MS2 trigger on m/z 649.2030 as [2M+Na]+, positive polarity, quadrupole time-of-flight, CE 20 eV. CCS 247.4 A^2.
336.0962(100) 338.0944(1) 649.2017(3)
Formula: C16H15N3O4
Fragments: 336.0962 C16H15N3NaO4+
